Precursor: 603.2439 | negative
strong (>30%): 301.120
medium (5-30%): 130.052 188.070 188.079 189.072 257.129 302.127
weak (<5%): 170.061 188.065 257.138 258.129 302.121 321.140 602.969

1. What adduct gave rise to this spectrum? [2M-H]-
2. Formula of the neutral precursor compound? C16H18N2O4
3. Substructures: carboxylic acid, amide, benzene ring, indole, morpholine
4. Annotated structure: O=C(O)C1COCCN1C(=O)CCc1ccc2[nH]ccc2c1
5. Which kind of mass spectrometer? Bruker timsTOF Pro 2
6. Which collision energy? 20/40/60 eV combined
7. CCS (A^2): 229.0
